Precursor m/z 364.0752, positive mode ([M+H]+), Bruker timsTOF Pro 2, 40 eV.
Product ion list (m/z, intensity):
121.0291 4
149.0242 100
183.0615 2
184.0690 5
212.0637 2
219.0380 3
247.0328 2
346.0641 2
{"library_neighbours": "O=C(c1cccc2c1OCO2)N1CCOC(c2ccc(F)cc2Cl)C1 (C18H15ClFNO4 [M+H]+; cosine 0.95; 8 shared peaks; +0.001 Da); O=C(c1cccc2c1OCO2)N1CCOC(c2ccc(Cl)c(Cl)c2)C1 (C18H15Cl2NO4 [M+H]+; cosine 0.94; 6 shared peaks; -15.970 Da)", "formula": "C18H15ClFNO4", "precursor_ion": "C18H16ClFNO4+", "smiles": "O=C(c1cccc2c1OCO2)N1CCOC(c2ccc(F)c(Cl)c2)C1"}
